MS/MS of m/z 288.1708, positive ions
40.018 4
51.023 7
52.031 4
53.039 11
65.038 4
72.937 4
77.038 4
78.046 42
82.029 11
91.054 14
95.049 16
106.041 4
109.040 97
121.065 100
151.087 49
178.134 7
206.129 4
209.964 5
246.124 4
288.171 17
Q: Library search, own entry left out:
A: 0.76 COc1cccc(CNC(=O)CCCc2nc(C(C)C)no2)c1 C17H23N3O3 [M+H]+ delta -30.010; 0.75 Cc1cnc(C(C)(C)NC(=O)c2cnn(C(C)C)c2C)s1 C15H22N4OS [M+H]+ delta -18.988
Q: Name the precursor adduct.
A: [M+H]+
Q: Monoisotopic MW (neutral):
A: 287.1634
Q: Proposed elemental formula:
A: C16H21N3O2
Q: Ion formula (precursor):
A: C16H22N3O2+
Q: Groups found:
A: amide, methoxy, benzene ring, pyrazole
Q: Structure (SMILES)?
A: COc1ccc(CNC(=O)c2cnn(C(C)C)c2C)cc1
Q: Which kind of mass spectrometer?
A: Orbitrap ID-X, MSn scans merged into one pseudo-MS2
Q: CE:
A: stepped or merged NCE 15/20/30/40/45/60
